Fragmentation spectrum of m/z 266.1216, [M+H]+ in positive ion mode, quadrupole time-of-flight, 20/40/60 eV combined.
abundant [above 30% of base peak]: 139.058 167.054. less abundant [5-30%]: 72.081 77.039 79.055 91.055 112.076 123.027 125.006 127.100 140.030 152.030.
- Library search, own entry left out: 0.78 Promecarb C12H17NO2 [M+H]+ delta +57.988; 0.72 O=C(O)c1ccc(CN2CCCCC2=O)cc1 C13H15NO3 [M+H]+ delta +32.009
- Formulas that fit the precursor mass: C12H13F2N5 (+1.6 ppm), C14H19NO2S (+2.5 ppm), C11H17F2NO4 (+6.6 ppm); 11 CHNOPSFCl formulas within 10 ppm
- Formula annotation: C14H19NO2S
- Formula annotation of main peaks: 167.054 C9H11OS+, 139.058 C8H11S+, 91.055 C7H7+
- What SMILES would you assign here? CSc1ccc(OC(C)C(=O)NC2CC2C)cc1
